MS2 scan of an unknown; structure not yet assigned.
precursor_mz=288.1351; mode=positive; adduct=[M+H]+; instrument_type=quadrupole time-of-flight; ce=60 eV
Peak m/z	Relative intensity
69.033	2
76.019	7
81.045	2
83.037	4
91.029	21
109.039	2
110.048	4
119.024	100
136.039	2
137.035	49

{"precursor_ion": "C15H18N3O3+", "formula": "C15H17N3O3", "groups": "amide, pyridine", "smiles": "CCCn1cc(NC(=O)c2cc(C3CC3)on2)ccc1=O"}
